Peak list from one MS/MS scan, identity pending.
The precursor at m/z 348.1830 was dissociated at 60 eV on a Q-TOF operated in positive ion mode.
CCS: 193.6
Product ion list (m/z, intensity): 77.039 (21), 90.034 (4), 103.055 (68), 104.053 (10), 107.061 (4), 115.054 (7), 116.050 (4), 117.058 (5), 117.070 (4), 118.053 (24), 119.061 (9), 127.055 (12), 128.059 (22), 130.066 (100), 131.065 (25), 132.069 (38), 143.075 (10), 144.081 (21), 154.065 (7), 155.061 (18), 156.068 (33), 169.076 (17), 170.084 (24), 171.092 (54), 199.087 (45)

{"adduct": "[M+H]+", "formula": "C20H21N5O", "smiles": "Cc1cc(C)n(-c2ccc(C(=O)N3CCC(c4cnccn4)C3)cc2)n1"}
